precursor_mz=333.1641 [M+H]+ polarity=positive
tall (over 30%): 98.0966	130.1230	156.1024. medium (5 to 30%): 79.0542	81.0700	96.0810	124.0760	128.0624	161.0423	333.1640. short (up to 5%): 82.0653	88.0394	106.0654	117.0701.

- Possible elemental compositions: C9H25ClN6O5 (-2.0 ppm), C12H23F3N2O5 (+2.8 ppm), C18H24N2O2S (+2.9 ppm), C10H20F4N6O2 (-4.7 ppm), C13H24F4N2OS (+6.9 ppm); 51 CHNOPSFCl formulas within 10 ppm
- Which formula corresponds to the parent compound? C18H24N2O2S
- Note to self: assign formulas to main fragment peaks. 156.1024 C8H14NO2+; 130.1230 C7H16NO+; 98.0966 C6H12N+
- Which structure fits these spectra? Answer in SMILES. COCC1CCN(C(=O)NCCc2csc3ccccc23)CC1
- Identified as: N-[2-(1-benzothiophen-3-yl)ethyl]-4-(methoxymethyl)piperidine-1-carboxamide
- MS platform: Bruker timsTOF Pro 2
- Which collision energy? stepped 20/40/60 eV
- Collision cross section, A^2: 175.7
